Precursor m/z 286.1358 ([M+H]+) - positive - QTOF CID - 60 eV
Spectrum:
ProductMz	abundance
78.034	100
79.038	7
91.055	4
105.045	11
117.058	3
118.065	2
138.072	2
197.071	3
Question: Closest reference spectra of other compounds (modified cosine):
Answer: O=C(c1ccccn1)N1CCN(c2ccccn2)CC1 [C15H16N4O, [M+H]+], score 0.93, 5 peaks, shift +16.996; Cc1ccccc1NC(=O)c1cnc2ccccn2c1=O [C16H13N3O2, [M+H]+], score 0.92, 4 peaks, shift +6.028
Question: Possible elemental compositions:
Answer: C13H17F2N3O2 (-1.3 ppm), C16H16FN3O (+2.7 ppm), C14H21FNO2P (-3.1 ppm), C13H20FN3OS (-9.1 ppm); 21 CHNOPSFCl formulas within 10 ppm
Question: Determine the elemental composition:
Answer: C16H16FN3O
Question: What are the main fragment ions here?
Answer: 105.045 C6H5N2+; 78.034 C5H4N+
Question: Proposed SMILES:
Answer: O=C(c1ccccn1)N1CCN(c2ccccc2F)CC1
